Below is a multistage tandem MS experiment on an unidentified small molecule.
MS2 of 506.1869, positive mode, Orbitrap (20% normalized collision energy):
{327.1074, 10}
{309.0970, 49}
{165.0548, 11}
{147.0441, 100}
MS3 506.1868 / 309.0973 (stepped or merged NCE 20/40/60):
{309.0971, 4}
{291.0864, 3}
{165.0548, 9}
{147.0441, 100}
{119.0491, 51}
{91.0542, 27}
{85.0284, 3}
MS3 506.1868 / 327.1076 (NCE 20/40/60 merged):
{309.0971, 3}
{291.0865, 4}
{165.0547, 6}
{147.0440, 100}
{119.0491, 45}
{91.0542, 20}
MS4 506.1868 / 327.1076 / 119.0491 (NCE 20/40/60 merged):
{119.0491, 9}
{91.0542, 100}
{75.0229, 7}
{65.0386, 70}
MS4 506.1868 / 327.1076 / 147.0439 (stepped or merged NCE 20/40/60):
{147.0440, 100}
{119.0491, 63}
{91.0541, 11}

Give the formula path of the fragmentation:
C21H32NO13+, minus C6H15NO6 gives C15H17O7+
C21H32NO13+, minus C6H13NO5 gives C15H19O8+, minus C7H12O7 gives C8H7O+
C21H32NO13+, minus C6H13NO5 gives C15H19O8+, minus C6H12O6 gives C9H7O2+
Adduct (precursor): [M+NH4]+. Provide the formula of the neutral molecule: C21H28O13. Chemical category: Phenylpropanoids and polyketides > Cinnamic acids and derivatives > Hydroxycinnamic acids and derivatives. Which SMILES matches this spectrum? O=C(C=Cc1ccc(O)cc1)OCC1OC(OC2(CO)OC(CO)C(O)C2O)C(O)C(O)C1O.
